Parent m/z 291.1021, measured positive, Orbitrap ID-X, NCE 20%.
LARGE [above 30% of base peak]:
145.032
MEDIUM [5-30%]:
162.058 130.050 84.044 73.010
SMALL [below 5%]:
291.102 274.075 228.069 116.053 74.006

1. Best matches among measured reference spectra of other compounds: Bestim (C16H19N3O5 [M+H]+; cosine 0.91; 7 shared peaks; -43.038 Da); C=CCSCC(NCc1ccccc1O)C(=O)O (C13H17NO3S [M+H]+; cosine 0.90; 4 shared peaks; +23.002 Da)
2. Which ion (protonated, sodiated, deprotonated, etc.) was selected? [M+H]+
3. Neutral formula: C11H18N2O5S
4. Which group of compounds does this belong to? Organic acids and derivatives / Carboxylic acids and derivatives
5. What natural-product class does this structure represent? Amino acids and Peptides / Small peptides / Dipeptides
6. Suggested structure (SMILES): C=CCSCC(NC(=O)CCC(N)C(=O)O)C(=O)O
7. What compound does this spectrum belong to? gamma-Glutamyl-S-allylcysteine
8. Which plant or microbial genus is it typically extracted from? Allium
